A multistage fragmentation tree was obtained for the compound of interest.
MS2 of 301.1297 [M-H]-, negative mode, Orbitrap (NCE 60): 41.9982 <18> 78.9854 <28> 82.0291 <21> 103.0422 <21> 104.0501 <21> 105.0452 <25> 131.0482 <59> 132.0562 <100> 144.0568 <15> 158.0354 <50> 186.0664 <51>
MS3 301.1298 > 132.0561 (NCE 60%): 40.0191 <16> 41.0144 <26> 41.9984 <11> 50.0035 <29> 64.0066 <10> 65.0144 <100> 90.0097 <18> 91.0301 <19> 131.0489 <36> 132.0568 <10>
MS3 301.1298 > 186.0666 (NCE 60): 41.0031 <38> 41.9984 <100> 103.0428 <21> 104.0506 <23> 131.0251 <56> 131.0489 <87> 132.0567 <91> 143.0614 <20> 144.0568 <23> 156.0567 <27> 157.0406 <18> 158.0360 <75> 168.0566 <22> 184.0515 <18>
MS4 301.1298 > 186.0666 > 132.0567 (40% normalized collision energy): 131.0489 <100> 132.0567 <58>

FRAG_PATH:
C15H17N4O3- -(C8H11NO3)-> C7H6N3-
C15H17N4O3- -(C5H9NO2)-> C10H8N3O- -(C3H2O)-> C7H6N3-
Question: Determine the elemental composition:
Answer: C15H18N4O3
Question: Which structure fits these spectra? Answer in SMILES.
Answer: COCCN1CC(C(=O)Nc2ccc3[nH]ncc3c2)CC1=O
